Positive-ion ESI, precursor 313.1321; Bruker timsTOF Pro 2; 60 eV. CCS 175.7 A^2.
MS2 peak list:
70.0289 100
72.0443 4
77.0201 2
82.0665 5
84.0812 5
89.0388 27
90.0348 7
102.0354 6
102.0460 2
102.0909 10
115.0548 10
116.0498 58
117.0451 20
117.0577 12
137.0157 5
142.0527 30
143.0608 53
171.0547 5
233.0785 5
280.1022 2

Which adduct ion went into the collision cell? [M+H]+
Formula: C15H21ClN2O3
Structure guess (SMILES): COC(CNC(=O)N1CCOC(C)C1)c1ccc(Cl)cc1
What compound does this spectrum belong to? N-[2-(4-chlorophenyl)-2-methoxyethyl]-2-methylmorpholine-4-carboxamide
